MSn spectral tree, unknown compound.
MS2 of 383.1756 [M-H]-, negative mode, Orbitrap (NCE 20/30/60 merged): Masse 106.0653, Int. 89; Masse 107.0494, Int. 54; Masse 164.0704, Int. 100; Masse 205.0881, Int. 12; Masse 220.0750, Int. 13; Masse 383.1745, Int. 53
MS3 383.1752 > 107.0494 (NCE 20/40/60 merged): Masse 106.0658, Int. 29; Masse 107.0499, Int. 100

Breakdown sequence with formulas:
C25H23N2O2- -(C18H16N2O)-> C7H7O-
Composition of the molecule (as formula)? C25H24N2O2. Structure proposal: c1cccc2c(C(CNC(=O)COc3ccccc3C)c3ccccc3)c[nH]c12.
